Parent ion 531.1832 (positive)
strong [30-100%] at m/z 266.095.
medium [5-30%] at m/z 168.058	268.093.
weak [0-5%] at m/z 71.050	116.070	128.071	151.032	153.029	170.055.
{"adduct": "[2M+H]+", "formula": "C14H16ClNO2", "rdbe": "7", "groups": "amide; benzene ring; aryl chloride", "smiles": "O=C(NC1CC1c1cccc(Cl)c1)C1CCCO1", "instrument": "Bruker timsTOF Pro 2", "collision_energy": "20 eV", "ccs": "222.7"}
